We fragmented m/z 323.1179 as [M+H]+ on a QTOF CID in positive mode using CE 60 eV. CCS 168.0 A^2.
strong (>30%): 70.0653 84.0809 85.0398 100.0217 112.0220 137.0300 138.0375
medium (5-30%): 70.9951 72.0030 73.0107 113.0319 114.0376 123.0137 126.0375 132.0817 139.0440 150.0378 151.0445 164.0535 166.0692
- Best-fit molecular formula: C14H18N4O3S
- Label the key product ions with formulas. 166.0692 C9H12NS+, 138.0375 C7H8NS+, 137.0300 C7H7NS+, 112.0220 C5H6NS+, 100.0217 C4H6NS+, 85.0398 C3H5N2O+, 84.0809 C5H10N+, 70.0653 C4H8N+
- Groups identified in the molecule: amide, imide, urea, piperidine, thiazole
- Suggested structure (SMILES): O=C1CNC(=O)N1CC(=O)N1CCCCC1c1nc(C)cs1
